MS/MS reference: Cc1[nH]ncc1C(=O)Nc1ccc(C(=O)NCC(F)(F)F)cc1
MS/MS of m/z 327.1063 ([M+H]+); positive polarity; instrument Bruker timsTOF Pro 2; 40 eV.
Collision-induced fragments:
77.039 2 C6H5+
83.061 2 C4H7N2+
94.066 15 C6H8N+
106.010 4 C3H2F2NO+
109.040 100 C5H5N2O+
120.045 18
